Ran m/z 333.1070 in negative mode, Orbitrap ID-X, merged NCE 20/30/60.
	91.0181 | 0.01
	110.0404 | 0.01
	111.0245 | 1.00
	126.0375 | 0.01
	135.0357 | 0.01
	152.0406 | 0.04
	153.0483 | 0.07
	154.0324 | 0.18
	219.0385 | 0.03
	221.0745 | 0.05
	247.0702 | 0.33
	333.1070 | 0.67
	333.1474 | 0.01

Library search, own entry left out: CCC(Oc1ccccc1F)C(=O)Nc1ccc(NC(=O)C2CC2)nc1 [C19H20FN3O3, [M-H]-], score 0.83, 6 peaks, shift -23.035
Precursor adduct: [M-H]-
Molecule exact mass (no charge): 334.1151
Possible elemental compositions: C20H18N2OS (+0.9 ppm), C17H19FN2O2S (-2.5 ppm), C25H15F (-4.5 ppm); 38 CHNOPSFCl formulas within 5 ppm
What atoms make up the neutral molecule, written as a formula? C17H19FN2O2S
State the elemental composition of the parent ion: C17H18FN2O2S-
Annotate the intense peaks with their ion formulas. 247.0702 C13H12FN2S-; 221.0745 C11H13N2OS-
SMILES: CCC(Oc1ccc(F)cc1)C(=O)Nc1nc2c(s1)CCCC2
Record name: 2-(4-fluorophenoxy)-N-(4,5,6,7-tetrahydro-1,3-benzothiazol-2-yl)butanamide
